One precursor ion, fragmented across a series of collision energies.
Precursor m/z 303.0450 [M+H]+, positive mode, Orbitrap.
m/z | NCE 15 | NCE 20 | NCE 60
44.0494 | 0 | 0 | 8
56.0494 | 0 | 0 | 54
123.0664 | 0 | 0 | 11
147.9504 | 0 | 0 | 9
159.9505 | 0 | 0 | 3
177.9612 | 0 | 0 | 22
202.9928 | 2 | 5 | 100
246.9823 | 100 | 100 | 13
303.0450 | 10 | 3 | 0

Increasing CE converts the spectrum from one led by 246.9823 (C6H8BrN4O2+) to one led by 202.9928 (C5H8BrN4+).
fragments	246.9823 C6H8BrN4O2+, 202.9928 C5H8BrN4+, 123.0664 C5H7N4+, 56.0494 C3H6N+
formula	C10H15BrN4O2
smiles	n1nc2n(c1Br)CCN(C(=O)OC(C)(C)C)C2
